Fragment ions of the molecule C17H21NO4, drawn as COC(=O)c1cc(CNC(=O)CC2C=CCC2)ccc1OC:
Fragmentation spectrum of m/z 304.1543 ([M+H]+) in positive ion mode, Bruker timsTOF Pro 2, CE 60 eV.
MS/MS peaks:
77.039:544 79.055:72 89.039:91 90.047:165 91.055:621 105.034:692 106.042:305 118.042:45 119.050:175 121.067:23 132.046:31 133.029:999 135.047:42 147.047:24 149.061:344 179.071:344
